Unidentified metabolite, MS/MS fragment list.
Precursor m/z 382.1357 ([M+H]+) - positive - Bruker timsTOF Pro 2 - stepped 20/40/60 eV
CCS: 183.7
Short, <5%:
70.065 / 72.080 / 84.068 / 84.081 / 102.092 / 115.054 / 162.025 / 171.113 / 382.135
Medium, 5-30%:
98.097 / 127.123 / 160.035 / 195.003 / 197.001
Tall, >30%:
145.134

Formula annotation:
C18H24ClN3O2S
SMILES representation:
C1CN(C(=O)NCc2sc3ccc(Cl)cc3c2C)CCN1CC(C)O
Any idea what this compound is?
N-[(5-chloro-3-methyl-1-benzothiophen-2-yl)methyl]-4-[(2R)-2-hydroxypropyl]piperazine-1-carboxamide
